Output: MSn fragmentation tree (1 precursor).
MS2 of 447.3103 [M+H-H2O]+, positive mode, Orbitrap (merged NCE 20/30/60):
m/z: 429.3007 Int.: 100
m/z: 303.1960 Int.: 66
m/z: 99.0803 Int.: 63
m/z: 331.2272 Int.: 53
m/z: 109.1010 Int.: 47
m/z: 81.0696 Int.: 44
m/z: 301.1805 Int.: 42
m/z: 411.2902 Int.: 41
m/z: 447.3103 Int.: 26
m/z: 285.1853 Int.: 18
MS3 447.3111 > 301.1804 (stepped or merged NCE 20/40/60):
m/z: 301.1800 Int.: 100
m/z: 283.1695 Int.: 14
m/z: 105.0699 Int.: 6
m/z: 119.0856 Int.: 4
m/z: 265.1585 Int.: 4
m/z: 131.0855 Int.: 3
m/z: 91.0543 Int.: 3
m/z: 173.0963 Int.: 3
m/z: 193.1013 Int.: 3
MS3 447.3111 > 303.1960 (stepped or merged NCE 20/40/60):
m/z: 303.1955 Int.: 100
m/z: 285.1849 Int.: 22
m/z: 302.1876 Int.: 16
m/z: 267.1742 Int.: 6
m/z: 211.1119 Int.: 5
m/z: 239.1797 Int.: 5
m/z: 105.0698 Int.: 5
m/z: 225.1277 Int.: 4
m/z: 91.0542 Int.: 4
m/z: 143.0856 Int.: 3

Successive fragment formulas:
C27H43O5+ -(C8H18O2)-> C19H25O3+
C27H43O5+ -(C8H16O2)-> C19H27O3+
Molecular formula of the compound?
C27H44O6
Any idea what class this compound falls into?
Steroids and steroid derivatives / Bile acids, alcohols and derivatives
Structure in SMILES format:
CC(C(O)CCC(C)(C)O)C1CCC2(O)C3=CC(=O)C4CC(O)C(O)CC4(C)C3CCC12C
